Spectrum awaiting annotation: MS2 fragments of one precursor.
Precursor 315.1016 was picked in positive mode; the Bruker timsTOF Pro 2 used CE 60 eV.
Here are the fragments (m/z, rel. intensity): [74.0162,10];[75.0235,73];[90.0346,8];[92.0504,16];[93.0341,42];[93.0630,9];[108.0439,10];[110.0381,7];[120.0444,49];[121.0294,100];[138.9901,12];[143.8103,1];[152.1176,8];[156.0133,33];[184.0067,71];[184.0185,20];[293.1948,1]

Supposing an [M+H]+ ion, M works out to 315.1016 - 1.0073 = 314.0943 Da.
The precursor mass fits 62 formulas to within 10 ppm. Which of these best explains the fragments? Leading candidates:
C11H12F2N6O3 +1.4 ppm, 93%
C13H18N2O5S +2.2 ppm, 96%
C15H15N4O2P +3.4 ppm, 91%
C14H11FN6O2 +5.0 ppm, 91%
Fragment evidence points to C13H18N2O5S; deviation +2.2 ppm, 6 rings plus double bonds.
Interpretation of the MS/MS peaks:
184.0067 C7H6NO3S+, loss of C6H13NO2
156.0133 C6H6NO2S+, loss of C7H13NO3
120.0444 C7H6NO+, loss of C6H13NO4S
92.0504 C6H6N+, loss of C7H13NO5S
75.0235 C6H3+, loss of C7H16N2O5S
Candidate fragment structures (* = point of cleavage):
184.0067 *C(=O)c1ccc(S(N)(=O)=O)cc1
156.0133 *c1ccc(S(N)(=O)=O)cc1
120.0444 *NC(=O)c1ccc(*)cc1
75.0235 *c1ccc(*)cc1
Top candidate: ethyl 2-methyl-3-[(4-sulfamoylphenyl)formamido]propanoate, C13H18N2O5S, SMILES NS(=O)(=O)c1ccc(C(=O)NCC(C)C(=O)OCC)cc1
